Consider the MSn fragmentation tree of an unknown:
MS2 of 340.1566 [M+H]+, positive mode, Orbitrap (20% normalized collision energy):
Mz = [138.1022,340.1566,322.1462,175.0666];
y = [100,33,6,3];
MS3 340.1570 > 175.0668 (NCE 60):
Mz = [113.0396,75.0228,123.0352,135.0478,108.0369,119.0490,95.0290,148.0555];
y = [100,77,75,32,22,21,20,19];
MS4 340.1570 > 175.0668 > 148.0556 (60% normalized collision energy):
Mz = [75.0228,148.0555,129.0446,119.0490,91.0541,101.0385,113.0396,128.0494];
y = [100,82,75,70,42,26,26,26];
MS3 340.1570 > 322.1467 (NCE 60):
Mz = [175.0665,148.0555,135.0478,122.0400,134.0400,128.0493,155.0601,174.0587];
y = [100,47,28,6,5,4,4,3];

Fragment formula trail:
C18H19FN5O+ -(C8H11N3O)-> C10H8FN2+ -(CHN)-> C9H7FN+
C18H19FN5O+ -(H2O)-> C18H17FN5+
Formula: C18H18FN5O
Smiles: O=C(Cc1ccn(-c2ccc(F)cc2)n1)Nc1cc2n(n1)CCCC2
